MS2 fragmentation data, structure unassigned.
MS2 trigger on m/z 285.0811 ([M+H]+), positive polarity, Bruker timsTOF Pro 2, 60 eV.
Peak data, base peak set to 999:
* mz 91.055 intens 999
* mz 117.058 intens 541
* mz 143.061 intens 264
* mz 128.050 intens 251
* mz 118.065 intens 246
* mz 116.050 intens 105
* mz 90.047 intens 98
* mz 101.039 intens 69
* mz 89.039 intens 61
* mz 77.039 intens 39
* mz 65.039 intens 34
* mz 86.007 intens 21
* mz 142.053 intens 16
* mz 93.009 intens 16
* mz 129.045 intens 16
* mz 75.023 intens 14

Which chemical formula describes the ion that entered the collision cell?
C14H13N4OS+
Which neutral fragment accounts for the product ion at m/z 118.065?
C6H5N3OS
What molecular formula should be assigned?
C14H12N4OS
Rings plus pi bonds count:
11
Which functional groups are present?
aniline nitrogen, benzene ring, pyrimidine
Compound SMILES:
c12nc(C)cc(=O)n1nc(N1CCc3ccccc31)s2
